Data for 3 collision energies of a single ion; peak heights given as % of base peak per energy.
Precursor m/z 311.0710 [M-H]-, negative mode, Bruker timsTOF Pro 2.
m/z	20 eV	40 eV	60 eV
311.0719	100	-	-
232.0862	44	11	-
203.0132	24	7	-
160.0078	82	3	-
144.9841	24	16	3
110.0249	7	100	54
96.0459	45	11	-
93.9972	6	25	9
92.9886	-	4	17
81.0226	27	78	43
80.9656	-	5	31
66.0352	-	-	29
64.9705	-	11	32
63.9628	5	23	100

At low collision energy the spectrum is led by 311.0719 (C13H15N2O5S-); at high energy, 63.9628 (O2S-) takes over.
Q: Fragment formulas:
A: 203.0132 C6H7N2O4S-; 160.0078 C5H6NO3S-; 144.9841 C4H3NO3S-; 110.0249 C5H4NO2-; 93.9972 CH4NO2S-; 92.9886 CH3NO2S-; 81.0226 C4H3NO-; 66.0352 C4H4N-
Q: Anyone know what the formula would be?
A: C13H16N2O5S
Q: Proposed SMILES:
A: CNS(=O)(=O)c1ccc(C(=O)NC(C)Cc2ccco2)o1
